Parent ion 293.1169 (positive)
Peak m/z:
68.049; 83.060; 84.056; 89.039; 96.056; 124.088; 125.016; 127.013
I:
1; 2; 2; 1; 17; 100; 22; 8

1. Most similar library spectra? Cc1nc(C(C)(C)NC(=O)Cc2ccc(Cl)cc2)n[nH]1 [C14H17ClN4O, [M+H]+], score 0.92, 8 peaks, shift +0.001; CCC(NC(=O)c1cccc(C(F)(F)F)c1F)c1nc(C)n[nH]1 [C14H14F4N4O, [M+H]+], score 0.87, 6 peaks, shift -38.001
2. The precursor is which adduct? [M+H]+
3. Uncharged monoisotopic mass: 292.1091
4. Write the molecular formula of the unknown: C14H17ClN4O
5. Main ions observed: 125.016 C7H6Cl+, 124.088 C6H10N3+, 96.056 C4H6N3+
6. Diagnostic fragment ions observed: 125.016 = chlorobenzyl
7. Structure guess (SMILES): CCC(NC(=O)Cc1cccc(Cl)c1)c1nc(C)n[nH]1
8. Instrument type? Bruker timsTOF Pro 2
9. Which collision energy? 40 eV
10. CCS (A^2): 170.6
